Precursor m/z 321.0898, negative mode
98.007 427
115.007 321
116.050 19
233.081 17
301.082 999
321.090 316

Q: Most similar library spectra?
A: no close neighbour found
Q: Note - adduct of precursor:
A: [M-H]-
Q: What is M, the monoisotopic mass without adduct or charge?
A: 322.0963
Q: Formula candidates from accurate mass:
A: C9H21Cl2FN4O3 (-1.2 ppm), C13H17F3N2O2S (+2.5 ppm), C15H24ClFS2 (-6.6 ppm), C8H15F5N6S (-8.8 ppm); 69 CHNOPSFCl formulas within 10 ppm
Q: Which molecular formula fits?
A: C13H17F3N2O2S
Q: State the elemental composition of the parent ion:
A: C13H16F3N2O2S-
Q: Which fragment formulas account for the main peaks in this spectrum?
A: 301.082 C13H15F2N2O2S-; 98.007 C4H4NS-
Q: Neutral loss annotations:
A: FH (hydrogen fluoride) to 301.082
Q: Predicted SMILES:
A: Cc1csc(C2(NC(=O)COCC(F)(F)F)CCCC2)n1
Q: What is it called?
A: N-[1-(4-methyl-1,3-thiazol-2-yl)cyclopentyl]-2-(2,2,2-trifluoroethoxy)acetamide
Q: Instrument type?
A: Bruker timsTOF Pro 2
Q: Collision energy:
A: 20 eV
Q: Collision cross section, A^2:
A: 171.4
